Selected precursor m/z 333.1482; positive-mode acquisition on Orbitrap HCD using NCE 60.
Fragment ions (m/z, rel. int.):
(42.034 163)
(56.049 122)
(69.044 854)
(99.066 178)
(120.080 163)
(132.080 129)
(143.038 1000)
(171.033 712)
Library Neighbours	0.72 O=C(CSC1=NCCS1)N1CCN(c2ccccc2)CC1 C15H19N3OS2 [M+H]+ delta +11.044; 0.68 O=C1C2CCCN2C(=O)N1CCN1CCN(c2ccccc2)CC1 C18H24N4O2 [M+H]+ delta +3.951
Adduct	[M+H]+
Neutral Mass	332.1419
Candidate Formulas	C10H20F4N6S (+0.9 ppm), C22H20O3 (-1.0 ppm), C15H20N6OS (-3.0 ppm), C11H22F2N2O7 (+4.3 ppm), C19H21FO4 (-4.4 ppm); 27 CHNOPSFCl formulas within 5 ppm
Formula	C15H20N6OS
Fragments	171.033 C5H7N4OS+; 143.038 C4H7N4S+; 132.080 C9H10N+; 120.080 C8H10N+; 99.066 C3H7N4+; 56.049 C3H6N+; 42.034 C2H4N+
Smiles	O=C(CSc1nnc(C)n1N)N1CCN(c2ccccc2)CC1
Name	2-[(4-amino-5-methyl-4H-1,2,4-triazol-3-yl)sulfanyl]-1-(4-phenylpiperazin-1-yl)ethanone
